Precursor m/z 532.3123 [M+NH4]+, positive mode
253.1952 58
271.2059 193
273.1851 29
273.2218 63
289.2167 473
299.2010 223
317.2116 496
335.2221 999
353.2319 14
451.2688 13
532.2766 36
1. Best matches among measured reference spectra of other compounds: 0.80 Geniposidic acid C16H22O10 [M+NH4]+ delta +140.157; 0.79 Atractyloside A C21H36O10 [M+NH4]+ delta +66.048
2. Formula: C26H42O10
3. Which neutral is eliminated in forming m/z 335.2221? C6H15NO6
4. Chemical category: Lipids and lipid-like molecules > Fatty Acyls > Fatty acyl glycosides
5. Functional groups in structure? carboxylic acid; alcohol; glycoside; epoxide
6. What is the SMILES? CC1(CCOC2OC(CO)C(O)C(O)C2O)CCC23OC2(C1)C(O)CC1C(C)(C(=O)O)CCCC13C
7. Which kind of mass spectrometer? Orbitrap ID-X
8. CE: 20% (normalized)
